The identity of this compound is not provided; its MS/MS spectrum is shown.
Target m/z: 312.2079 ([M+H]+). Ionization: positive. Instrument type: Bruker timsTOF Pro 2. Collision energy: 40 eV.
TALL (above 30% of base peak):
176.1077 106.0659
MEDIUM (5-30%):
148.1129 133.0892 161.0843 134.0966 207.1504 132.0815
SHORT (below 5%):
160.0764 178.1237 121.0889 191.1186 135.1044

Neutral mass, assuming [M+H]+: 312.2079 - 1.0073 = 311.2006 Da.
Got 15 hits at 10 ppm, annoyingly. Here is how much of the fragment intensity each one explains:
C16H26FN3O2 -0.9 ppm, 98%
C19H25N3O +2.8 ppm, 100%
C16H29N3OS -8.1 ppm, 98%
Preferred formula C19H25N3O -- +2.8 ppm, RDBE 9, strongest fragment support.
Top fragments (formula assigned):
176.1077 C11H14NO+, loss of C8H12N2
161.0843 C10H11NO+, loss of C9H15N2
148.1129 C10H14N+, loss of C9H12N2O
133.0892 C9H11N+, loss of C10H15N2O
106.0659 C7H8N+, loss of C12H18N2O
Here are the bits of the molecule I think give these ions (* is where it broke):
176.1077 *C(=O)c1ccc(C(C)C)nc1CC
148.1129 *c1ccc(C(C)C)nc1CC
106.0659 *CCc1ccncc1
The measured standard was 2-ethyl-N-methyl-6-(propan-2-yl)-N-[2-(pyridin-4-yl)ethyl]pyridine-3-carboxamide (C19H25N3O), SMILES CCc1nc(C(C)C)ccc1C(=O)N(C)CCc1ccncc1.
